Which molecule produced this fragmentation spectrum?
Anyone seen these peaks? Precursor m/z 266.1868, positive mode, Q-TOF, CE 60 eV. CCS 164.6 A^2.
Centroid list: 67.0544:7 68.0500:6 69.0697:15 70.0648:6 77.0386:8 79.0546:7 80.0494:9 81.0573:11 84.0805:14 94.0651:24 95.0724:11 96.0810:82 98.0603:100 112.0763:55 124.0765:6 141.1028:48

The [M+H]+ assignment implies a neutral mass of 266.1868 - 1.0073 = 265.1795 Da.
7 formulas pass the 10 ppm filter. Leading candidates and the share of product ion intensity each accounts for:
C7H23N9S -0.7 ppm, 37%
C14H23N3O2 +1.9 ppm, 100%
C11H24FN3O3 -2.4 ppm, 8%
C9H24ClN7 +5.1 ppm, 8%
C7H20FN9O +7.7 ppm, 86%
Fragment-based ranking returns C14H23N3O2; error = +1.9 ppm, RDBE = 5.
Interpretation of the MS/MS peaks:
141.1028 C7H13N2O+, loss of C7H11NO
112.0763 C6H10NO+, loss of C8H14N2O
98.0603 C5H8NO+, loss of C9H16N2O
96.0810 C6H10N+, loss of C8H14N2O2
94.0651 C6H8N+, loss of C8H16N2O2
All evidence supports C14H23N3O2 with the connectivity C=CCN(CC=C)C(=O)CN1CCC(C(N)=O)CC1.
